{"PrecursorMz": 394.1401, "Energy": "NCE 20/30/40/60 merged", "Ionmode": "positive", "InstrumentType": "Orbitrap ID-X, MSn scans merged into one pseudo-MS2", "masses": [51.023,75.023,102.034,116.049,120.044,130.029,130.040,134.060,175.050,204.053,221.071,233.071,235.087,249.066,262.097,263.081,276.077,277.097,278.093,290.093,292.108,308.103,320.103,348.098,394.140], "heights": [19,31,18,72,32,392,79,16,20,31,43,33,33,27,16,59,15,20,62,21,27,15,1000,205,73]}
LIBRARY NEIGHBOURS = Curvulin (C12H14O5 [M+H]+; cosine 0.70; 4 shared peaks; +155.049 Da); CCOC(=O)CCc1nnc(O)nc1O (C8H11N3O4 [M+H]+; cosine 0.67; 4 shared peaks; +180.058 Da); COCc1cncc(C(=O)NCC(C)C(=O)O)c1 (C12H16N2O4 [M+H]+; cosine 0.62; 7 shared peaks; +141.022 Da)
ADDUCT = [M+H]+
FORMULA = C21H19N3O5
FRAGMENTS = 348.098 C19H14N3O4+; 320.103 C18H14N3O3+; 130.029 C8H4NO+
SMILES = CCOC(=O)Cn1nc(-c2ccc3c(c2)N(C)C(=O)CO3)c2ccccc2c1=O
